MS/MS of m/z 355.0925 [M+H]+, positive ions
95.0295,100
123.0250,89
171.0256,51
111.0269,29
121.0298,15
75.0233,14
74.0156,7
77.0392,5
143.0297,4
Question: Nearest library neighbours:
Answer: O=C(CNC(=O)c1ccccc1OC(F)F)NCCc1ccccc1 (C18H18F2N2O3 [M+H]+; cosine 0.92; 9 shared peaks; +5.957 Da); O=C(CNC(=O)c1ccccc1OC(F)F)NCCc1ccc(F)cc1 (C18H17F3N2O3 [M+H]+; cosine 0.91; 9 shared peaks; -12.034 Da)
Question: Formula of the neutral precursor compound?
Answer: C16H16F2N2O3S
Question: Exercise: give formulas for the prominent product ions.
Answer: 171.0256 C8H5F2O2+; 143.0297 C7H5F2O+; 95.0295 C6H4F+; 75.0233 C6H3+; 74.0156 C6H2+
Question: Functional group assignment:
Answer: amide, benzene ring, thiophene
Question: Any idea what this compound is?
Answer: 2-{[2-(difluoromethoxy)phenyl]formamido}-N-[2-(thiophen-2-yl)ethyl]acetamide
Question: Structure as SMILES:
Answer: c1ccsc1CCNC(=O)CNC(=O)c1ccccc1OC(F)F
Question: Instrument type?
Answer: Bruker timsTOF Pro 2
Question: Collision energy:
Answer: 60 eV
Question: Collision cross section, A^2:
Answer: 178.0
